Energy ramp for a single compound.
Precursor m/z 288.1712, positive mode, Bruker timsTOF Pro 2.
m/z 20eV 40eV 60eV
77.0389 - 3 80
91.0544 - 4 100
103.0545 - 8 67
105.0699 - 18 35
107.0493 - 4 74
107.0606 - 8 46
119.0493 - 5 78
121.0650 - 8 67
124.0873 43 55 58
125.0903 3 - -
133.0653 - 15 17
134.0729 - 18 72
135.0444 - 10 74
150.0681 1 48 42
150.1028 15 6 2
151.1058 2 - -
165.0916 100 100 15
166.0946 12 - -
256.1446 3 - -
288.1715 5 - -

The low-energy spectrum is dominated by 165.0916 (C10H13O2+), the high-energy spectrum by 91.0544 (C7H7+).
1. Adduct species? [M+H]+
2. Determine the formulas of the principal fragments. 165.0916 C10H13O2+, 150.1028 C8H12N3+, 135.0444 C8H7O2+, 134.0729 C7H8N3+, 133.0653 C9H9O+, 124.0873 C6H10N3+, 121.0650 C8H9O+, 119.0493 C8H7O+
3. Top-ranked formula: C16H21N3O2
4. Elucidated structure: n1c(C)cc(C)nc1NC(C)c1ccc(OC)c(OC)c1
